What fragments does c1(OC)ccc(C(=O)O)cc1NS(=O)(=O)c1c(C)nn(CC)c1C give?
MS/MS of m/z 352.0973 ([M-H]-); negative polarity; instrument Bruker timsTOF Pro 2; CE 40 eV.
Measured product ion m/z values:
293.0840 85
229.1230 147
200.0836 54
187.0554 999
186.0470 294 C7H10N2O2S-
173.0271 499
171.0235 97 C6H7N2O2S-
158.0161 521
150.0202 146 C7H4NO3-
123.0929 562 C7H11N2-
122.0847 92 C7H10N2-
122.0252 65 C6H4NO2-
121.0538 82 C7H7NO-
107.0617 112 C6H7N2-
106.0300 168 C6H4NO-
95.0619 99 C5H7N2-
